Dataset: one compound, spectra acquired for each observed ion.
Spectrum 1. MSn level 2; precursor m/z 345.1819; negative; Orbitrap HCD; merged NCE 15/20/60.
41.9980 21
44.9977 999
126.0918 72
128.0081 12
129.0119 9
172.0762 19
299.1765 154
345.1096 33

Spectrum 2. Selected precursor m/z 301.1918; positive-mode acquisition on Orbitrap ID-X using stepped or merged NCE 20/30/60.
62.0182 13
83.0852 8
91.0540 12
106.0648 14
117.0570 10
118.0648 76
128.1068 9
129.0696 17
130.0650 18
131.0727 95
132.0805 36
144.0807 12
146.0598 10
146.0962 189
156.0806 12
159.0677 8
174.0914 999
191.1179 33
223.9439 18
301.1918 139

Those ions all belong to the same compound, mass 300.1837 from 345.1819 as [M+HCOO]-, 300.1845 from 301.1918 as [M+H]+.
{"formula": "C18H24N2O2", "fragments": "from the [M+H]+ precursor, 174.0914 C11H12NO+; 146.0962 C10H12N+; 132.0805 C9H10N+; 131.0727 C9H9N+; 118.0648 C8H8N+", "smiles": "Cc1ccc(N2CC(NC(=O)C3CCCCC3)CC2=O)cc1"}
